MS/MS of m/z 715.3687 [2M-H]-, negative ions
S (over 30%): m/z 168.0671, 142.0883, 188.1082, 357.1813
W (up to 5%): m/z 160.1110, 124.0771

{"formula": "C20H26N2O4", "smiles": "Cc1ccc(N2CCC(C(=O)NC3CCC(C(=O)O)CC3)C2=O)cc1C", "name": "4-[1-(3,4-dimethylphenyl)-2-oxopyrrolidine-3-amido]cyclohexane-1-carboxylic acid", "instrument": "Bruker timsTOF Pro 2", "collision_energy": "60 eV", "ccs": "272.4"}
